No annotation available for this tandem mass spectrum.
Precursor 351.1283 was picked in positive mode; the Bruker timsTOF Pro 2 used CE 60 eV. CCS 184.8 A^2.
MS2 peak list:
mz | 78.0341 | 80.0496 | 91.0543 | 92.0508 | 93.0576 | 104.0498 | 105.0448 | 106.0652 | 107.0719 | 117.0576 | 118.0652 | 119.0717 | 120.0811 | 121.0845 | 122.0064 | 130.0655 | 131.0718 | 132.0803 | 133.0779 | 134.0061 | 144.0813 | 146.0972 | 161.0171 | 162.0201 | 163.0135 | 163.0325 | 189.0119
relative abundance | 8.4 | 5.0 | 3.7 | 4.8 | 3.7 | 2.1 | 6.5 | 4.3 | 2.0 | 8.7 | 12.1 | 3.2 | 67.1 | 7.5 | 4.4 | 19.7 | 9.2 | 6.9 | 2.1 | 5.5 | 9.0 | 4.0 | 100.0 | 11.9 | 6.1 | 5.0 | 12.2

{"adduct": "[M+H]+", "formula": "C19H18N4OS", "groups": "amide; pyridine; piperidine; thiazole", "name": "4-{1-[2-(pyridin-2-yl)-1,3-thiazole-5-carbonyl]piperidin-4-yl}pyridine", "smiles": "O=C(c1cnc(-c2ccccn2)s1)N1CCC(c2ccncc2)CC1"}
